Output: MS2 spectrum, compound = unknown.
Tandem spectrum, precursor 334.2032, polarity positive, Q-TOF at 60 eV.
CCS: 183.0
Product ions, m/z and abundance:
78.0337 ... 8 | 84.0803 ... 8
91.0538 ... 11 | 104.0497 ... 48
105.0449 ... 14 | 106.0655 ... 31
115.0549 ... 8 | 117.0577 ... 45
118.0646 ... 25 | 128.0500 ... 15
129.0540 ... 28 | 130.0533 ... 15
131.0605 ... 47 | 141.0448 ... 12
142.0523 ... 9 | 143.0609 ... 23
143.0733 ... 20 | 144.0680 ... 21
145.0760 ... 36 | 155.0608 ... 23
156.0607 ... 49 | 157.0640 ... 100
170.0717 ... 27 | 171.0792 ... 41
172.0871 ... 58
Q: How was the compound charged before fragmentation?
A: [M+H]+
Q: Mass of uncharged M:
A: 333.1953
Q: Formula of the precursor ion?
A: C20H24N5+
Q: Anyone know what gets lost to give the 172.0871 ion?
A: C10H14N2
Q: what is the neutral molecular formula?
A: C20H23N5
Q: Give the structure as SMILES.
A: Cn1cc(CN2CC(N)C(c3ccccc3)C2)c(-c2ccncc2)n1
